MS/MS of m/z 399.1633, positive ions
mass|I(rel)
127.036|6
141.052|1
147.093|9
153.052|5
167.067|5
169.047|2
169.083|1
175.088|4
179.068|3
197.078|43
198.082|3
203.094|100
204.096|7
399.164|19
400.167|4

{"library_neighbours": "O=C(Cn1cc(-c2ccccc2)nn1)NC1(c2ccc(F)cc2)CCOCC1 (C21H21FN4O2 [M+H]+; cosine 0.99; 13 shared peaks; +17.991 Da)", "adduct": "[M+H]+", "candidate_formulas": "C21H20F2N4O2 (+1.5 ppm), C14H28FN4O4PS (+1.8 ppm), C15H28ClF5N2S (-5.4 ppm), C12H27F4N4O2PS (+8.0 ppm); 133 CHNOPSFCl formulas within 10 ppm", "formula": "C21H20F2N4O2", "fragments": "197.078 C11H11F2O+, 179.068 C11H9F2+, 167.067 C10H9F2+, 153.052 C9H7F2+, 127.036 C7H5F2+", "rdbe": "13", "groups": "amide, benzene ring, aryl fluoride", "smiles": "O=C(Cn1cc(-c2ccccc2)nn1)NC1(c2ccc(F)cc2F)CCOCC1", "instrument": "Bruker timsTOF Pro 2", "collision_energy": "20 eV", "ccs": "197.4"}
